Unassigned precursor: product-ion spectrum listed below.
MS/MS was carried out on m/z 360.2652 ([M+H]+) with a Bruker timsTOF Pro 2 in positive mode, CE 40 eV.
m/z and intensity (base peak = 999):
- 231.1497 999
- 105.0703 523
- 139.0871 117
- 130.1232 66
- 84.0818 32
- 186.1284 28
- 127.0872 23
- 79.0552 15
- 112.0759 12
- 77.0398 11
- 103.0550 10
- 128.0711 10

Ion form [M+H]+; neutral M computed as 360.2652 - 1.0073 = 359.2579.
Entry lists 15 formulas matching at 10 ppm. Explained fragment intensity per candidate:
C21H33N3O2 +1.8 ppm, 97%
C11H31F2N9O2 +2.9 ppm, 60%
C14H30FN9O +6.1 ppm, 41%
C17H29N9 +9.3 ppm, 30%
C26H33N -9.4 ppm, 30%
The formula C21H33N3O2 best accounts for the observed fragments, at +1.8 ppm and RDBE 7.
MS2 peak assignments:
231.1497 C14H19N2O+, loss of C7H15NO
139.0871 C7H11N2O+, loss of C14H23NO
130.1232 C7H16NO+, loss of C14H18N2O
105.0703 C8H9+, loss of C13H25N3O2
84.0818 C5H10N+, loss of C16H24N2O2
This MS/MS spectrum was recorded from CCOCC1CCN(C(=O)NCC2CCN(CCc3ccccc3)C2)C1, which has the formula C21H33N3O2.
